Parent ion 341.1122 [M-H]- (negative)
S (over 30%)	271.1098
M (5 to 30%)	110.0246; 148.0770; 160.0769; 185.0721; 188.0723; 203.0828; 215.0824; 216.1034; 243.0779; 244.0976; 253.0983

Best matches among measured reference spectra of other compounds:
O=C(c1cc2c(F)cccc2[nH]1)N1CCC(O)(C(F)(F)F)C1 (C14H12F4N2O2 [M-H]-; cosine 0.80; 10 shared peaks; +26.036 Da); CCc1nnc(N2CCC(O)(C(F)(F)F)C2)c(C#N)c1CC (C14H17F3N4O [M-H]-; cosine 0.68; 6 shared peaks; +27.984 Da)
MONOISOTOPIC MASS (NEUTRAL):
342.1191
Formulas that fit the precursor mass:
C18H21ClF2O2 (-1.0 ppm), C16H17F3N2O3 (+1.0 ppm), C11H21ClF2N6S (-3.0 ppm), C22H15FN2O (+7.7 ppm); 76 CHNOPSFCl formulas within 10 ppm
Formula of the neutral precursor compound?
C16H17F3N2O3
Exercise: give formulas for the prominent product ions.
271.1098 C15H15N2O3-, 243.0779 C13H11N2O3-, 216.1034 C13H14NO2-, 215.0824 C12H11N2O2-, 160.0769 C10H10NO-
Structure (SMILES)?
O=C(Nc1cccc(C(=O)N2CCC(O)(C(F)(F)F)C2)c1)C1CC1
Which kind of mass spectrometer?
Bruker timsTOF Pro 2
CE:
40 eV
Collision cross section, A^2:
171.7
